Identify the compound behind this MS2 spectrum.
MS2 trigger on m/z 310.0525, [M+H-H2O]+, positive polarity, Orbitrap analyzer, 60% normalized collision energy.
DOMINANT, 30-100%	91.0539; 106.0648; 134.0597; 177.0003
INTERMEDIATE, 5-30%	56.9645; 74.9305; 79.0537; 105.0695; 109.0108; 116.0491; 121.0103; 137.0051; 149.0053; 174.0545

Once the [M+H-H2O]+ adduct is accounted for, M = 310.0525 + 17.0033 = 327.0558 Da.
41 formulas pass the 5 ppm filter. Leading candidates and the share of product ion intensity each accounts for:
C11H14N5O3PS +0.9 ppm, 93%
C12H13F4NO3S +1.7 ppm, 91%
C17H13NO4S -2.3 ppm, 91%
C8H15FN5O4PS -2.6 ppm, 93%
Parsimony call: C17H13NO4S (-2.3 ppm, RDBE 12) beats C11H14N5O3PS, which covers the fragments equally but needs more heteroatom kinds.
What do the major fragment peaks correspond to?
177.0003 C9H5O2S+, loss of C8H7NO
174.0545 C10H8NO2+, loss of C7H4OS
137.0051 C7H5OS+, loss of C10H7NO2
134.0597 C8H8NO+, loss of C9H4O2S
121.0103 C7H5S+, loss of C10H7NO3
116.0491 C8H6N+, loss of C9H6O3S
109.0108 C6H5S+, loss of C11H7NO3
79.0537 C6H7+, loss of C11H5NO3S
Explained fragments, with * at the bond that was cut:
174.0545 *c1c(O)c2ccccc2n(C)c1=O
137.0051 *Sc1ccccc1C(*)=O
109.0108 *Sc1ccccc1*
79.0537 *c1ccccc1*
What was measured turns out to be Cn1c(=O)c(Sc2ccccc2C(=O)O)c(O)c2ccccc21, i.e. C17H13NO4S.
